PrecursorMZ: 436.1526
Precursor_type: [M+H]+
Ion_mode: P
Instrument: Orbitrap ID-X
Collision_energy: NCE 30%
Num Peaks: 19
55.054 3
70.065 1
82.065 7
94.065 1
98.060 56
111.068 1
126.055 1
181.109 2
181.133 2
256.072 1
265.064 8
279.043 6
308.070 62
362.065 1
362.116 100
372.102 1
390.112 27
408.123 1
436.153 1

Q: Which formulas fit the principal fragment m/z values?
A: 390.112 C18H20N3O5S+, 362.116 C17H20N3O4S+, 308.070 C13H14N3O4S+, 279.043 C12H11N2O4S+, 265.064 C12H13N2O3S+, 98.060 C5H8NO+, 82.065 C5H8N+
Q: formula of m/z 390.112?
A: C18H20N3O5S+
Q: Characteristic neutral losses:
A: C2H6O (ethanol) to 390.112
Q: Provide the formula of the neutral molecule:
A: C20H25N3O6S
Q: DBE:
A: 10
Q: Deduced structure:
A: CCOC(=O)C1CCN(S(=O)(=O)c2ccc3onc(C(=O)N4CCCC4)c3c2)CC1
Q: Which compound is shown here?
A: ETHYL 1-{[3-(PYRROLIDINE-1-CARBONYL)-1,2-BENZOXAZOL-5-YL]SULFONYL}PIPERIDINE-4-CARBOXYLATE
